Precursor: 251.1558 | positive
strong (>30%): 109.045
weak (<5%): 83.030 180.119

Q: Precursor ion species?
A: [M+H]+
Q: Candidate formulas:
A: C14H19FN2O (+1.5 ppm), C11H20F2N2O2 (-3.0 ppm), C14H22N2S (-7.4 ppm), C7H16F2N8 (+7.7 ppm); 9 CHNOPSFCl formulas within 10 ppm
Q: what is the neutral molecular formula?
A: C14H19FN2O
Q: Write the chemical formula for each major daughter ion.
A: 109.045 C7H6F+
Q: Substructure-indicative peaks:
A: 109.045 = fluorobenzyl
Q: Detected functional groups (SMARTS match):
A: amide, primary amine, benzene ring, aryl fluoride
Q: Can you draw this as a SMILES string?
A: CC(N)C(=O)N(Cc1ccccc1F)C1CCC1
Q: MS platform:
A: Bruker timsTOF Pro 2
Q: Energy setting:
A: 40 eV
Q: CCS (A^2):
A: 155.3
